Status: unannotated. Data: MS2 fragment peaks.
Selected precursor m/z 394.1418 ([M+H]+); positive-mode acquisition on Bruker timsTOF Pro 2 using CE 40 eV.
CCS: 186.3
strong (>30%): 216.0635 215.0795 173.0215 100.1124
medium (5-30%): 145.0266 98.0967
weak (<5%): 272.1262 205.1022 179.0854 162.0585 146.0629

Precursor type [M+H]+; M(neutral) = 394.1418 - 1.0073 = 393.1345 Da.
Mass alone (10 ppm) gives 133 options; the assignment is C16H22F3N3O3S, error +2.9 ppm, RDBE 6.
Consistent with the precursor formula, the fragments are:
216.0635 C10H9F3NO+, loss of C6H14N2O2S
215.0795 C10H10F3N2+, loss of C6H13NO3S
173.0215 C8H4F3O+, loss of C8H19N3O2S
145.0266 C7H4F3+, loss of C9H19N3O3S
100.1124 C6H14N+, loss of C10H9F3N2O3S
98.0967 C6H12N+, loss of C10H11F3N2O3S
We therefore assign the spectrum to O=C(NCCNS(=O)(=O)N1CCC(C)CC1)c1ccc(C(F)(F)F)cc1, a compound of formula C16H22F3N3O3S.
